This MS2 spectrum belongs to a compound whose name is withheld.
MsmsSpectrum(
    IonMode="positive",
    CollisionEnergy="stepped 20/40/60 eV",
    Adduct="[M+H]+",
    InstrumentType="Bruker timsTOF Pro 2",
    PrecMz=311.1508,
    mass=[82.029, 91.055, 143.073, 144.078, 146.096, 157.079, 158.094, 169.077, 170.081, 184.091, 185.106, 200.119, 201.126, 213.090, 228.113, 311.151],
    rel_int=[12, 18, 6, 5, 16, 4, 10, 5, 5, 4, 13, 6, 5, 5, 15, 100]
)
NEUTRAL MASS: 310.1430
FRAGMENTS: 228.113 C13H14N3O+, 91.055 C7H7+, 82.029 C4H4NO+
FORMULA: C17H18N4O2
GROUPS: amide, benzene ring, pyrazole
SMILES: Cc1cccc(-n2ncc(NC(=O)c3cc(C)no3)c2CC)c1
